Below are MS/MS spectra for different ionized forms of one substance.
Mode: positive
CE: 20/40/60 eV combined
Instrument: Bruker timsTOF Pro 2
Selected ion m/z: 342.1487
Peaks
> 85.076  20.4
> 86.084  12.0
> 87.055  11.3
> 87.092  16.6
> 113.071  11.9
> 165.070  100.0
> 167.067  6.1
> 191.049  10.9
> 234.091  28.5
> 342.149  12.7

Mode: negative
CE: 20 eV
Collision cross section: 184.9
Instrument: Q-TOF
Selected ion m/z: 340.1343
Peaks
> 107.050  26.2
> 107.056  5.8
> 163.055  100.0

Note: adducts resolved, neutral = 341.1414 from 342.1487 as [M+H]+, 341.1416 from 340.1343 as [M-H]-.
Formula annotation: C15H23N3O4S. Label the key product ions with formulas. from the [M+H]+ precursor, 234.091 C8H16N3O3S+, 113.071 C5H9N2O+, 87.092 C4H11N2+, 86.084 C4H10N2+, 85.076 C4H9N2+. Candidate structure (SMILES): Cc1ccc(OCCNC(=O)N2CCN(S(C)(=O)=O)CC2)cc1.
